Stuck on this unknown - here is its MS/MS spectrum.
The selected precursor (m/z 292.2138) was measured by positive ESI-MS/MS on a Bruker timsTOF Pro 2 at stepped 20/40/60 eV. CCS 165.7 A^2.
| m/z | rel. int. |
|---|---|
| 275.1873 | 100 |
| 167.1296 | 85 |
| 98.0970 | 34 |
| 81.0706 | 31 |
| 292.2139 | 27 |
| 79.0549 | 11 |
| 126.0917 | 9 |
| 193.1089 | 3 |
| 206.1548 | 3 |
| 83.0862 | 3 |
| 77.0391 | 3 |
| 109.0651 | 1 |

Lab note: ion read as [M+H]+, so M = 292.2138 - 1.0073 = 291.2065 Da.
There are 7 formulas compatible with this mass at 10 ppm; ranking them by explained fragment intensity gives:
C15H25N5O +2.1 ppm, 100%
C13H30N3O2P -3.6 ppm, 94%
C12H26FN5O2 -1.8 ppm, 64%
C15H33NS2 +3.7 ppm, 50%
Record: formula C15H25N5O; mass accuracy +2.1 ppm; RDBE 6; chosen by fragment support.
Annotated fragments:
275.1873 C15H23N4O+, loss of ammonia (H3N)
167.1296 C8H15N4+, loss of C7H11NO
126.0917 C7H12NO+, loss of C8H14N4
98.0970 C6H12N+, loss of C9H14N4O
81.0706 C6H9+, loss of C9H17N5O
79.0549 C6H7+, loss of C9H19N5O
Fragments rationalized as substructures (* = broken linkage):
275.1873 *C1CCCC(C(=O)N2CCCC(Cn3cncn3)C2)C1
167.1296 *N1CCCC(Cn2cncn2)C1
126.0917 *C(=O)C1CCCC(N)C1
98.0970 *C1CCCC(N)C1
Identification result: 3-{3-[(1H-1,2,4-triazol-1-yl)methyl]piperidine-1-carbonyl}cyclohexan-1-amine (C15H25N5O) with SMILES C1C(N)CCCC1C(=O)N1CCCC(Cn2cncn2)C1.
